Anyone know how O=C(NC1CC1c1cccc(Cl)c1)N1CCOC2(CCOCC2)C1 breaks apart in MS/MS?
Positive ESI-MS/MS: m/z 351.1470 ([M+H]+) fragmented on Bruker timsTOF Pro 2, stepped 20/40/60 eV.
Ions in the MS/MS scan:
+++ (above 30% of base peak):
184.0974 [C9H14NO3+], 156.0660 [C7H10NO3+], 351.1476 [C18H24ClN2O3+], 168.0579 [C9H11ClN+], 158.1181 [C8H16NO2+]
++ (5-30%):
97.0654 [C6H9O+], 70.0295 [C3H4NO+], 128.0709 [C6H10NO2+], 151.0314 [C9H8Cl+], 116.0625 [C9H8+], 115.0548 [C9H7+], 125.0157 [C7H6Cl+]
Ion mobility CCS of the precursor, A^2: 191.0
